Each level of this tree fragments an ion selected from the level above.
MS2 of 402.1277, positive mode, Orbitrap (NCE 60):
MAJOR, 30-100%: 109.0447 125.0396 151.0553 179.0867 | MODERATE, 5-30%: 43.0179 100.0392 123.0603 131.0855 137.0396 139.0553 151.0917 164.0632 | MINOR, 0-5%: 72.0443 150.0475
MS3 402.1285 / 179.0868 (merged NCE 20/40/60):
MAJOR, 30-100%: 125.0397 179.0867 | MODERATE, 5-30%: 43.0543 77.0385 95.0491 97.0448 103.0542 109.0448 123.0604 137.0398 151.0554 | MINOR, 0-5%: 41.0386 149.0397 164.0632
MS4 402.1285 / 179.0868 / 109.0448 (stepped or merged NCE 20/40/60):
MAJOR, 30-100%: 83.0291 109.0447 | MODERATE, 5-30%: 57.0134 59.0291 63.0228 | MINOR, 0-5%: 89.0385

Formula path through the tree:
C20H21FN3O3S+, minus C9H9N3O2S gives C11H12FO+, minus C4H6O gives C7H6F+
Adduct	[M+H]+
Formula	C20H20FN3O3S
Smiles	CC1(C)CC(NC(=O)CCc2nc(-c3cccs3)no2)c2ccc(F)cc2O1
